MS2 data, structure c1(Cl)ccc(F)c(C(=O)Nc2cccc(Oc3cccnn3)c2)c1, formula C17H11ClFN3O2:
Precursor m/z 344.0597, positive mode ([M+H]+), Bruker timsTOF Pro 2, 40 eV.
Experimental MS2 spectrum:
90.034   26 "C6H4N+", 93.034   40 "C6H5O+", 116.050   87, 128.991   92 "C6H3ClF+", 142.053   45, 143.061   144 "C9H7N2+", 156.986   1000 "C7H3ClFO+", 171.056   310, 248.029   24 "C13H8ClFNO+", 326.049   187 "C17H10ClFN3O+"
Collision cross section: 178.8
